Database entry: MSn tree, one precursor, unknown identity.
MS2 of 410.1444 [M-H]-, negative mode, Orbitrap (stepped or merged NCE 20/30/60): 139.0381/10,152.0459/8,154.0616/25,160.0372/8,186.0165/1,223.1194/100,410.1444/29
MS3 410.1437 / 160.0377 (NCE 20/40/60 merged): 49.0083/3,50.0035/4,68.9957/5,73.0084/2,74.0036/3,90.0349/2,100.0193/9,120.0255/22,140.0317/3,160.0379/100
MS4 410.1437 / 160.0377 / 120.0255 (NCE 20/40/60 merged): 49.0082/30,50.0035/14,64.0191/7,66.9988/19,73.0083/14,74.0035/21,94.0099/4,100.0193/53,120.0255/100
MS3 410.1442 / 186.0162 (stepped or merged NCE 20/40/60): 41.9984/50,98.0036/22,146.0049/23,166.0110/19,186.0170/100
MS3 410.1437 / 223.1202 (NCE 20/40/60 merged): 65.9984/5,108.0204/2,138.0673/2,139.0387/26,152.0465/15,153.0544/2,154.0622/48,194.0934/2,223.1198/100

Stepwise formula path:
C18H19F3N5O3-, minus C11H14N4O3 gives C7H5F3N-, minus F2H2 gives C7H3FN-
C18H19F3N5O3-, minus C8H4F3NO gives C10H15N4O2-
Elemental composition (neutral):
C18H20F3N5O3
Top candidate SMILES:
COc1cc(N2CCN(C(=O)Nc3cccc(C(F)(F)F)c3)CC2)nc(OC)n1
